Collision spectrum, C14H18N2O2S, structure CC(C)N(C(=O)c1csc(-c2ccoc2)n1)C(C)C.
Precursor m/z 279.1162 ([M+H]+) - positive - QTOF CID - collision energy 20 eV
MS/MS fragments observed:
mass	I(rel)	ion
237.0698	1.00	C11H13N2O2S+
177.9963	0.47	C8H4NO2S+
195.0229	0.35	C8H7N2O2S+
279.1173	0.07	C14H19N2O2S+
177.0125	0.06	C8H5N2OS+
Collision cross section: 164.2
